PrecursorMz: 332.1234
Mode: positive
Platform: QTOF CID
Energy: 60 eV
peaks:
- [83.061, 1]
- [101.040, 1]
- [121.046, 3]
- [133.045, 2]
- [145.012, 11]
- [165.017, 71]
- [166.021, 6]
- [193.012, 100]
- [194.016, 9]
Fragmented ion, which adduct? [M+H]+
From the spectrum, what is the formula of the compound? C17H18FN3OS
Notes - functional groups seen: amide; benzene ring; thiophene; imidazole; aryl fluoride
Give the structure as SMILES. Cc1c(C(=O)NCCCn2ccnc2C)sc2cccc(F)c12
